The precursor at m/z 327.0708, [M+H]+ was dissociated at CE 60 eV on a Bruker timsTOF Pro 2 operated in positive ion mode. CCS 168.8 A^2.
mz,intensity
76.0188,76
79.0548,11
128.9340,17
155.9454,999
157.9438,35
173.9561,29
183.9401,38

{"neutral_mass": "326.0630", "formula": "C14H19BrN2O2", "fragments": "183.9401 C6H3BrNO+, 155.9454 C5H3BrN+, 76.0188 C5H2N+", "groups": "amide; pyridine; aryl bromide", "smiles": "CC1CC(CCNC(=O)c2ncccc2Br)CCO1"}
